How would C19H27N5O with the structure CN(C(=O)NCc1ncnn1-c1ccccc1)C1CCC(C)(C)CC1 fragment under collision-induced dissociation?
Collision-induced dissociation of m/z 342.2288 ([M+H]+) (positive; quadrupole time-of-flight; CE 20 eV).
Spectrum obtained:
Product m/z:
111.1172,142.1596,158.0717,201.0778,342.2295
rel_int:
0.06,0.61,0.05,1.00,0.09
